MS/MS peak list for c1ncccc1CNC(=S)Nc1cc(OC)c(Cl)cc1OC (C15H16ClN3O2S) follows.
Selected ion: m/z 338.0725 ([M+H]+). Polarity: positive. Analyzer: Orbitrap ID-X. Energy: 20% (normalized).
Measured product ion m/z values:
- BIG PEAKS [over 30%]: 338.0721 151.0322
- MID-SIZE PEAKS [5 to 30%]: 188.0471 126.0371 109.0759
- SMALL PEAKS [up to 5%]: 93.0574 92.0493
